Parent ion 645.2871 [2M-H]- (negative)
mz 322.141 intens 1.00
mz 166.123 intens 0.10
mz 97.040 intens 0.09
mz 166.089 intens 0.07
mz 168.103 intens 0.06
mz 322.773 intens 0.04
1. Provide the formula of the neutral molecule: C15H21N3O5
2. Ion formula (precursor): C30H41N6O10-
3. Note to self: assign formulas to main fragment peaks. 322.141 C15H20N3O5-; 168.103 C9H14NO2-; 166.123 C10H16NO-; 166.089 C9H12NO2-; 97.040 C4H5N2O-
4. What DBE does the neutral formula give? 7
5. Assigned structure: C(OCC(=O)N1C(C(=O)O)CC2CCCCC21)c1nc(C)no1
6. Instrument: Bruker timsTOF Pro 2
7. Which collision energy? stepped 20/40/60 eV
8. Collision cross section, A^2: 255.0
